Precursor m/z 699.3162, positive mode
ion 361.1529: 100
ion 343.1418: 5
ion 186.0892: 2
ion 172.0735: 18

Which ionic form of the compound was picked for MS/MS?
[2M+Na]+
Neutral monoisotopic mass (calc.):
338.1630
Neutral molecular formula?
C20H22N2O3
Groups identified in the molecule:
alcohol, methoxy, urea, benzene ring
Structure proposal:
COc1ccccc1C1CC1NC(=O)NC1c2ccccc2CC1O
Instrument:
Bruker timsTOF Pro 2
Collision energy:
60 eV
CCS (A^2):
263.3
